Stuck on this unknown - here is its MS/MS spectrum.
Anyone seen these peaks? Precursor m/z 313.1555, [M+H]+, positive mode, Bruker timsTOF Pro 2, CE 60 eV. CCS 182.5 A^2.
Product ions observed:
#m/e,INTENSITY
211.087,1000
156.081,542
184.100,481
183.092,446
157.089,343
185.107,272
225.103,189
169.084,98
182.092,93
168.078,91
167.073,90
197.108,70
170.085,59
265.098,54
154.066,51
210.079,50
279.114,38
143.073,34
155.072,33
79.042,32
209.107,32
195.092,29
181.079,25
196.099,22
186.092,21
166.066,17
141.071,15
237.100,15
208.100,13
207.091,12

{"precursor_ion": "C18H21N2O3+", "fragments": "225.103 C14H13N2O+, 211.087 C13H11N2O+, 197.108 C13H13N2+, 185.107 C12H13N2+, 184.100 C12H12N2+, 183.092 C12H11N2+, 167.073 C12H9N+, 156.081 C11H10N+", "formula": "C18H20N2O3", "name": "2,2-dimethyl-3-{[2-methyl-5-(pyridin-4-yl)phenyl]carbamoyl}propanoic acid", "smiles": "Cc1ccc(-c2ccncc2)cc1NC(=O)CC(C)(C)C(=O)O"}
